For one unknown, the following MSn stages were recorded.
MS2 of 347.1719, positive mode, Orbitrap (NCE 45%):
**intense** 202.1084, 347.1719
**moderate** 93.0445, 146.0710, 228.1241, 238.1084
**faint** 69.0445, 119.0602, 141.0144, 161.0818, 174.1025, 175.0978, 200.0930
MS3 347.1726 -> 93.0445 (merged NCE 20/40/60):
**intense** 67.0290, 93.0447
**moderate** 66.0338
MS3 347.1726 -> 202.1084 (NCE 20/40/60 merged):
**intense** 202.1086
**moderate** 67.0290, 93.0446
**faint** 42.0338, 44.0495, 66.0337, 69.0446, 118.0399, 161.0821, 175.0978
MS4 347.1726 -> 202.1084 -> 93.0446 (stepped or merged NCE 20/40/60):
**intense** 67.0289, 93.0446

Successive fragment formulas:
C18H19N8+ -(C13H14N6)-> C5H5N2+
C18H19N8+ -(C8H7N3)-> C10H12N5+ -(C5H7N3)-> C5H5N2+
adduct: [M+H]+
formula: C18H18N8
name: 3-{4-[2-methyl-6-(1H-pyrazol-1-yl)pyrimidin-4-yl]piperazin-1-yl}pyridine-4-carbonitrile
smiles: Cc1nc(N2CCN(c3cnccc3C#N)CC2)cc(-n2cccn2)n1
